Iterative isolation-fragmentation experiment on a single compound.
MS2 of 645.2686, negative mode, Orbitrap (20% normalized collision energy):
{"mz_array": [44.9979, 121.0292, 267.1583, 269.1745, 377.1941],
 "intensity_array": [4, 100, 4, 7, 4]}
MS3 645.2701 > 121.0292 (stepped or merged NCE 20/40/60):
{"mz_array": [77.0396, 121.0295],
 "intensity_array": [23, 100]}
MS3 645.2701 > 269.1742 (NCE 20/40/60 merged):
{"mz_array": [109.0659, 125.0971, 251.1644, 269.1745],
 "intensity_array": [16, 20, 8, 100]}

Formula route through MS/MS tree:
C37H41O10- -(C30H36O8)-> C7H5O2-
1. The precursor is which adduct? [M+HCOO]-
2. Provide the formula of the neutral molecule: C36H40O8
3. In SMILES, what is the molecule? CC(=O)OC12CC(C)C(OC(=O)c3ccccc3)C1C=C(C)C(OC(=O)c1ccccc1)CC(=O)C(C)(C)C=CC(C)C2=O
